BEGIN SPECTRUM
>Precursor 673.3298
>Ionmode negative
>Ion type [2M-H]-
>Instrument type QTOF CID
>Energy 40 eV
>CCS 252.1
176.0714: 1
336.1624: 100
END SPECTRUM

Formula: C18H24FNO4
Precursor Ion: C36H47F2N2O8-
Smiles: COC(C)(C(=O)N1CCC(CCC(=O)O)CC1)c1ccccc1F
